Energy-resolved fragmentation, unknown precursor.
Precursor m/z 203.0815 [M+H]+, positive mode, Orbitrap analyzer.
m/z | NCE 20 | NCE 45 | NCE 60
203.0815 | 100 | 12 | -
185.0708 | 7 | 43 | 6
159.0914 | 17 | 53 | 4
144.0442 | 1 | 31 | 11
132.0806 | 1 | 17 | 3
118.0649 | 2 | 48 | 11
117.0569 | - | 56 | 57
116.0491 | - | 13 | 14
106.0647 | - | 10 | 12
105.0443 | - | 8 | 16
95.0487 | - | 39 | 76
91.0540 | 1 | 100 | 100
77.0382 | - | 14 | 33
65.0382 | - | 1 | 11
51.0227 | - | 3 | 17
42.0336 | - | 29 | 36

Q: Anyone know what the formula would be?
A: C11H10N2O2
Q: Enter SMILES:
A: Cc1nn(-c2ccccc2)cc1C(=O)O
